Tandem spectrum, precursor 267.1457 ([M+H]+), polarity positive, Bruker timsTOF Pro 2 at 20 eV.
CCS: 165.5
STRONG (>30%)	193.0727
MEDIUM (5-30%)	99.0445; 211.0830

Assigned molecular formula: C12H18N4O3. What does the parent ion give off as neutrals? C4H8 (butene) to 211.0830. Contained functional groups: carboxylic acid; amide. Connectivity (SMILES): CC(C)(C)n1cnc(C(=O)NCC2(C(=O)O)CC2)n1. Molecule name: 1-{[(1-tert-butyl-1H-1,2,4-triazol-3-yl)formamido]methyl}cyclopropane-1-carboxylic acid.
